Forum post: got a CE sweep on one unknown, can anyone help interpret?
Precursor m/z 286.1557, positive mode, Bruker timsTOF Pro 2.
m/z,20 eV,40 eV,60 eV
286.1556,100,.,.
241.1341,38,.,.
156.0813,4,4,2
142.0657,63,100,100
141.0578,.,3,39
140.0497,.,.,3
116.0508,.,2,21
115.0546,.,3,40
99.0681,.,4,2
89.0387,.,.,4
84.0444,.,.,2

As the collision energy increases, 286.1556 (C16H20N3O2+) gives way to 142.0657 (C10H8N+) as the dominant ion.
1. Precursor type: [M+H]+
2. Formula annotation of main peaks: 241.1341 C15H17N2O+, 142.0657 C10H8N+, 141.0578 C10H7N+
3. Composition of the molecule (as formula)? C16H19N3O2
4. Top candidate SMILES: CC1OCCN(Cc2cccc3cccnc23)C1C(N)=O
